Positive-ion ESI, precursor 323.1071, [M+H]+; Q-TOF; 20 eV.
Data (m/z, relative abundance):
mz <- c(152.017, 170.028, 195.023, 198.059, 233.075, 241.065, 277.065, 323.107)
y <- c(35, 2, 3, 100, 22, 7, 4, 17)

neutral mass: 322.0987
precursor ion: C15H19N2O4S+
fragments: 233.075 C12H13N2OS+; 198.059 C9H12NO2S+; 152.017 C7H6NOS+
formula: C15H18N2O4S
rdbe: 8
groups: ester; amide; furan; thiazole
smiles: CCOC(=O)c1nc(CCNC(=O)c2ccc(C)o2)sc1C
